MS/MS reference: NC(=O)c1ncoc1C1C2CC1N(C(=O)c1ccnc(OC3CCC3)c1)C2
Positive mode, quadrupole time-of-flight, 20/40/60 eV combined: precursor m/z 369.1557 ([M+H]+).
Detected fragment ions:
* 78.035 3
* 94.030 12
* 95.037 11
* 106.030 8
* 108.045 7
* 122.024 27
* 134.024 48
* 149.035 4
* 149.071 3
* 149.084 14
* 151.051 58
* 176.071 6
* 176.082 7
* 177.073 4
* 187.052 3
* 287.115 3
* 298.083 21
* 315.109 100
* 341.162 6
* 369.156 75
